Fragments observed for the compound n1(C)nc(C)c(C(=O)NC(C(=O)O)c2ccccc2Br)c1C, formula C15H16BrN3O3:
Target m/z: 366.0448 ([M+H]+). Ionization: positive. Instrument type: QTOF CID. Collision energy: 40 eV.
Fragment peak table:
  109.0760; 60 C6H9N2+
  110.0836; 75 C6H10N2+
  111.0922; 454 C6H11N2+
  122.0478; 21 C6H6N2O+
  134.0368; 239 C6H4N3O+
  137.0713; 999 C7H9N2O+
  154.0978; 90 C7H12N3O+
  155.0813; 22
  168.9653; 165 C7H6Br+
  183.9761; 77 C7H7BrN+
  197.1079; 41
  209.9548; 77 C8H5BrNO+
  240.1143; 67 C14H14N3O+
  277.0354; 52
  320.0393; 205 C14H15BrN3O+
  366.0457; 37 C15H17BrN3O3+
